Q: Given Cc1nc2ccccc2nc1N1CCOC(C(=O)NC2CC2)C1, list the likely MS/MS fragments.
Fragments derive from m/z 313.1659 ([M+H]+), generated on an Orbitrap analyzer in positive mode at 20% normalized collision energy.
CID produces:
Ion at 313.1659, int. 100 [C17H21N4O2+]
Ion at 228.1131, int. 23 [C13H14N3O+]
Ion at 186.1025, int. 15 [C11H12N3+]
